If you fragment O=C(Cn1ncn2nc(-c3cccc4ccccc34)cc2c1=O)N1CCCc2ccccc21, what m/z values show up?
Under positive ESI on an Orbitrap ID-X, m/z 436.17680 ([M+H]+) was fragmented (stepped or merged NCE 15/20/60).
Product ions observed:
strong (>30%): 193.07591 275.09282 [C16H11N4O+] 303.08750 [C17H11N4O2+]
medium (5-30%): 164.06212 221.07100 238.07358 239.08141 436.17651 [C26H22N5O2+]
weak (<5%): 118.06492 [C8H8N+] 134.09594 [C9H12N+] 166.06526 192.06770 205.07584 220.08731
